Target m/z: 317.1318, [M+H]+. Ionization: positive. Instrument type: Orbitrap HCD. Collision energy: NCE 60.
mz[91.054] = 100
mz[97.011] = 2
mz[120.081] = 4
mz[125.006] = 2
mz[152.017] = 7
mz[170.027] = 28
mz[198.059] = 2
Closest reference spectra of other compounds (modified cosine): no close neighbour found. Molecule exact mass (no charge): 316.1245. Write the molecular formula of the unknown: C17H20N2O2S. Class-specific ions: 91.054 = benzyl/tropylium. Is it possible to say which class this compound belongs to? Thienopyridines. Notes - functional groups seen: ester; tertiary amine; benzene ring; thiophene. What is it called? Tinoridine. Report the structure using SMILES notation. CCOC(=O)c1c(N)sc2c1CCN(Cc1ccccc1)C2.
